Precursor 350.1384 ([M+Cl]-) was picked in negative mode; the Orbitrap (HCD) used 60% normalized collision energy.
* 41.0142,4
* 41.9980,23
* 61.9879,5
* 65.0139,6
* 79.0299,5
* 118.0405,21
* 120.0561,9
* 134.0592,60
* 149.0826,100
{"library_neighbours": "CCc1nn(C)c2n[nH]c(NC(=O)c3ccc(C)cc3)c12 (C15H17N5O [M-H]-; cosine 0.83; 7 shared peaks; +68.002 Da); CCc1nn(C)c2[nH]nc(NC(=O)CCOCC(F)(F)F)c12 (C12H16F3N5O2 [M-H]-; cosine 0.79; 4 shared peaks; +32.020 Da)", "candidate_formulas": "C16H29NOS2 (-0.2 ppm), C16H21N5O2 (-1.7 ppm), C15H25NO6 (+2.6 ppm); 12 CHNOPSFCl formulas within 5 ppm", "formula": "C16H21N5O2", "rdbe": "9", "smiles": "CC(C)C(NC(=O)C1CCCC(=O)N1)c1nnc2ccccn12"}
